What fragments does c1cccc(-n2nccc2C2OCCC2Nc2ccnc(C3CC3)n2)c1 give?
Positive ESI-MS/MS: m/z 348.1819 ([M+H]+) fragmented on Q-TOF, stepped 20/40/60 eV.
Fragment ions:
119.0614;53 C7H7N2+, 136.0879;181 C7H10N3+, 167.0734;169 C12H9N+, 168.0805;252 C12H10N+, 183.0920;72 C12H11N2+, 195.0922;125 C13H11N2+, 213.1029;57 C13H13N2O+, 263.1296;40, 277.1452;70, 318.1711;81 C19H20N5+, 330.1721;101 C20H20N5+, 348.1829;999 C20H22N5O+
CCS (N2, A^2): 182.2
